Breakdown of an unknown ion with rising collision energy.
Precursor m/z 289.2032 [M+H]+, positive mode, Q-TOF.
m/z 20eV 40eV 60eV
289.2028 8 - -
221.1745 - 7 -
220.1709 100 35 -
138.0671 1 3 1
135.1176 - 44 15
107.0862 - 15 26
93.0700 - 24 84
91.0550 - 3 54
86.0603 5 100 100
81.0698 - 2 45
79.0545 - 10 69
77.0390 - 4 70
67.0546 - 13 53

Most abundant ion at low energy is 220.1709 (C14H22NO+); at high energy it is 86.0603 (C4H8NO+).
Fragments: 220.1709 C14H22NO+; 135.1176 C10H15+; 107.0862 C8H11+; 93.0700 C7H9+; 91.0550 C7H7+; 86.0603 C4H8NO+; 81.0698 C6H9+; 79.0545 C6H7+
Formula: C16H24N4O
Smiles: O=C(CCCn1cncn1)NC1CC2CC1C1CCCC21
